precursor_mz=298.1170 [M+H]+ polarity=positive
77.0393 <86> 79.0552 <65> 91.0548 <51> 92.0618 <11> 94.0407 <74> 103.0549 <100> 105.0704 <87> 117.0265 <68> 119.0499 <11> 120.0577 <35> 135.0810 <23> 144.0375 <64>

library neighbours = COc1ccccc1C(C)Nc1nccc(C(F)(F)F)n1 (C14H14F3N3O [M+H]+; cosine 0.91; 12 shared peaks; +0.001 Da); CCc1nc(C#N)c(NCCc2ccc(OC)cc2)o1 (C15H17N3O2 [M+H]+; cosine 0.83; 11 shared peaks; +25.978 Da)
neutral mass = 297.1089
candidate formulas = C9H20FN5OS2 (+1.3 ppm), C12H19F3NO2P (-2.8 ppm), C14H14F3N3O (+2.8 ppm), C13H25Cl2NS (+4.2 ppm), C11H23NO4S2 (+9.7 ppm); 33 CHNOPSFCl formulas within 10 ppm
formula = C14H14F3N3O
precursor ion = C14H15F3N3O+
smiles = n1ccc(C(F)(F)F)nc1NC(C)c1cccc(OC)c1
instrument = Bruker timsTOF Pro 2
collision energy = 60 eV
ccs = 163.9
